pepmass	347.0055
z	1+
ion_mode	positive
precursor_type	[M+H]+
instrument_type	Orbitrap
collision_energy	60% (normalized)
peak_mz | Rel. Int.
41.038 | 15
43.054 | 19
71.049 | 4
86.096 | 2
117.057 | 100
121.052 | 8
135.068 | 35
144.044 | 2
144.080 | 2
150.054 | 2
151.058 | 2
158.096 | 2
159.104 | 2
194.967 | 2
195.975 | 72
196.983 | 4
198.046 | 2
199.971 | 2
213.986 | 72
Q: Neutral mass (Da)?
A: 345.9987
Q: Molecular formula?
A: C12H15BrN2O3S
Q: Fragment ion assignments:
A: 195.975 C8H7BrN+, 43.054 C3H7+, 41.038 C3H5+
Q: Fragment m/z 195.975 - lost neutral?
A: C4H9NO3S
Q: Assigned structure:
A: CC(C)C(=O)N1CCc2cc(Br)c(S(N)(=O)=O)cc21
